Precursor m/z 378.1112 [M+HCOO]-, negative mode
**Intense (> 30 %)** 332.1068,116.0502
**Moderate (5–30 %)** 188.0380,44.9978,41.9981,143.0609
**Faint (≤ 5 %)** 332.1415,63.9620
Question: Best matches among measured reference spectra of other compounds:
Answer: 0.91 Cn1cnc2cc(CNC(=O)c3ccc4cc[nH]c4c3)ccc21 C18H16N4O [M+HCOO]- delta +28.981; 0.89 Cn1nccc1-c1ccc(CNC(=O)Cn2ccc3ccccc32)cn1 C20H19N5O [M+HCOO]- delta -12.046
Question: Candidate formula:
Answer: C16H19N3O3S
Question: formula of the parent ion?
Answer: C17H20N3O5S-
Question: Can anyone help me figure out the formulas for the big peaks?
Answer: 332.1068 C16H18N3O3S-; 188.0380 C7H10NO3S-; 143.0609 C9H7N2-; 41.9981 CNO-
Question: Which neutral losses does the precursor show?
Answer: CH2O2 (formic acid from the adduct) to 332.1068
Question: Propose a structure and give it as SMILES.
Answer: O=C(NCC1CCCS(=O)(=O)C1)c1ccnn1-c1ccccc1
Question: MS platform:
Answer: Orbitrap ID-X
Question: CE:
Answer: merged NCE 15/20/60
